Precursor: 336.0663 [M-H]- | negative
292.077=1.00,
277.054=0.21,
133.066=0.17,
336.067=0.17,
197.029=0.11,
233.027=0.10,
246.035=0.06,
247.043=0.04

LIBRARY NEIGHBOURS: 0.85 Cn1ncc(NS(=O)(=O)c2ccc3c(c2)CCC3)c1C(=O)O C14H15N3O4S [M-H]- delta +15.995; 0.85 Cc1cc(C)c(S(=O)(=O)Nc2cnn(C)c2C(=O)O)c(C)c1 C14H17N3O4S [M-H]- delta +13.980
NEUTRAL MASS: 337.0732
FORMULA: C14H15N3O5S
FRAGMENTS: 292.077 C13H14N3O3S-; 246.035 C11H8N3O2S-; 197.029 C9H9O3S-; 133.066 C9H9O-
SMILES: Cn1ncc(NS(=O)(=O)c2cccc3c2OCCC3)c1C(=O)O
INSTRUMENT: Bruker timsTOF Pro 2
COLLISION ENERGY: 20/40/60 eV combined
CCS: 167.6
